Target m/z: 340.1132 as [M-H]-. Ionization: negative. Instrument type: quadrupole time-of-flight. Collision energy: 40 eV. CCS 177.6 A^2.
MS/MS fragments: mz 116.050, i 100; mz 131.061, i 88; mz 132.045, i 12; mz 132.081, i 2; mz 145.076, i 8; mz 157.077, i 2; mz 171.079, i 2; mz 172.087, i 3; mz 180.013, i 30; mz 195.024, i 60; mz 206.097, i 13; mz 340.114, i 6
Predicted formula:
C18H19N3O2S
Deduced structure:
Cc1cccc(S(=O)(=O)NC2CNCC2c2ccccc2)c1C#N
